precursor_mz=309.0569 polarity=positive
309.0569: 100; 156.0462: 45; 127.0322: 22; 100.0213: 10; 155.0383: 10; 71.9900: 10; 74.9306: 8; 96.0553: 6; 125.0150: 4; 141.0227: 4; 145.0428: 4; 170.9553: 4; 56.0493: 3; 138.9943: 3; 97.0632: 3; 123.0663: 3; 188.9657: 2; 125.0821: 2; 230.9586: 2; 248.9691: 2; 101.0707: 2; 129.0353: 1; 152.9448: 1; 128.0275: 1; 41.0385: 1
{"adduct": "[M+H]+", "neutral_mass": "308.0499", "formula": "C13H13ClN4OS", "precursor_ion": "C13H14ClN4OS+", "fragments": "156.0462 C5H8N4S+, 155.0383 C5H7N4S+, 141.0227 C4H5N4S+, 125.0150 C7H6Cl+, 96.0553 C4H6N3+, 71.9900 C2H2NS+, 56.0493 C3H6N+", "smiles": "c1(C(=O)CSC2=NNC3=NCCCN32)ccc(Cl)cc1", "instrument": "Orbitrap ID-X", "collision_energy": "merged NCE 20/45/60"}
